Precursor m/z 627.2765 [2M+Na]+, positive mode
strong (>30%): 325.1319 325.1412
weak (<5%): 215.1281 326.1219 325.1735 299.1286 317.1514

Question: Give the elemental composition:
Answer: C17H19FN2O2
Question: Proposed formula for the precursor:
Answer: C34H38F2N4NaO4+
Question: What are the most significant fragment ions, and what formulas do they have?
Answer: 325.1319 C17H19FN2NaO2+
Question: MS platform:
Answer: Bruker timsTOF Pro 2
Question: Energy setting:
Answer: 60 eV
Question: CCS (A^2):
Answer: 242.5
